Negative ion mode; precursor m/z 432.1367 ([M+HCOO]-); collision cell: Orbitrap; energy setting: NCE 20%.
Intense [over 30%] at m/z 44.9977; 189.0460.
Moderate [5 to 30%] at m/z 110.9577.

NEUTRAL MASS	387.1383
CANDIDATE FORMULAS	C23H18FN3O2 (+0.5 ppm), C12H23F2N5O5S (-0.8 ppm), C15H28ClF2N3S2 (+1.0 ppm), C10H26ClN9OS2 (-1.4 ppm), C11H21F3N7O3P (-2.7 ppm); 59 CHNOPSFCl formulas within 5 ppm
FORMULA	C23H18FN3O2
RDBE	16
GROUPS	amide, benzene ring, aryl fluoride
SMILES	O=C(NCCOc1ccc(-c2ccc(F)cc2)nn1)c1ccc2ccccc2c1
